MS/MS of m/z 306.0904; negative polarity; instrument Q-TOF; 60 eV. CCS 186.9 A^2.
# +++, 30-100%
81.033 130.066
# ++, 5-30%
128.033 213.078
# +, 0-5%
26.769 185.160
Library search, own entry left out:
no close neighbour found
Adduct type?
[M-H]-
Formulas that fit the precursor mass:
C7H20ClFN5O3P (+0.1 ppm), C16H18ClNO3 (+0.5 ppm), C10H18F4NO3P (+5.3 ppm), C14H17ClF3NO (+8.5 ppm); 48 CHNOPSFCl formulas within 10 ppm
What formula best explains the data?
C16H18ClNO3
Identify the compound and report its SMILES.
O=C(NC1(c2cccc(Cl)c2)CC1)C1CCC(C(=O)O)C1
Assigned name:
rac-(1R,3S)-3-{[1-(3-chlorophenyl)cyclopropyl]carbamoyl}cyclopentane-1-carboxylic acid
